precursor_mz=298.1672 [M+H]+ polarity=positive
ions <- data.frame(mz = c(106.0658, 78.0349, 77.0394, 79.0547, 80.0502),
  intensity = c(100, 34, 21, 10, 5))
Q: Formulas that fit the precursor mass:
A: C13H20FN5O2 (-0.6 ppm), C13H28FNOS2 (+1.0 ppm), C16H19N5O (+3.2 ppm); 19 CHNOPSFCl formulas within 10 ppm
Q: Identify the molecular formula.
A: C16H19N5O
Q: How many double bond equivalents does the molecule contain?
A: 10
Q: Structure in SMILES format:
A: CCc1cccnc1C(=O)N1CCN(c2cnccn2)CC1
Q: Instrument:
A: Bruker timsTOF Pro 2
Q: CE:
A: 60 eV
Q: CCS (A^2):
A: 164.3
